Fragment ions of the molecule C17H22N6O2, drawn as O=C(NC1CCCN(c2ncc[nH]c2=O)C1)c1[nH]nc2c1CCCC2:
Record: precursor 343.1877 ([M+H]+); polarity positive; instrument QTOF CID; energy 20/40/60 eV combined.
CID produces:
tall (30-100%) | 343.189 [C17H23N6O2+],178.098 [C9H12N3O+],149.071 [C8H9N2O+],150.067 [C7H8N3O+],124.051 [C5H6N3O+]
medium (5-30%) | 97.040 [C4H5N2O+]
short (0-5%) | 232.145 [C13H18N3O+],112.051 [C4H6N3O+],136.051 [C6H6N3O+],137.071 [C7H9N2O+],148.087 [C8H10N3+],195.125 [C9H15N4O+],161.071 [C9H9N2O+],69.045 [C3H5N2+]
